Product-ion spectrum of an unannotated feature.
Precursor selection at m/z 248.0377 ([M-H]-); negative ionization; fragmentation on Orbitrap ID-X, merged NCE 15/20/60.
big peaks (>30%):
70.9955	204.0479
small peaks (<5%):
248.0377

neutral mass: 249.0460
fragments: 204.0479 C11H10NOS-
formula: C12H11NO3S
rdbe: 8
smiles: COc1cccc(-c2nc(C)c(C(=O)O)s2)c1
